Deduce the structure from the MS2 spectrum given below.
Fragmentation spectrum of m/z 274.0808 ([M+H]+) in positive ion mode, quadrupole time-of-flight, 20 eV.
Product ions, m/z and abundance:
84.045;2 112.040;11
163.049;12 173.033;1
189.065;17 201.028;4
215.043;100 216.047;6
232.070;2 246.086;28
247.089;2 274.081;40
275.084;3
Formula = C11H10F3N3O2
Groups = imide, pyridine, trifluoromethyl
Smiles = CN1C(=O)CC(Nc2ccc(C(F)(F)F)cn2)C1=O
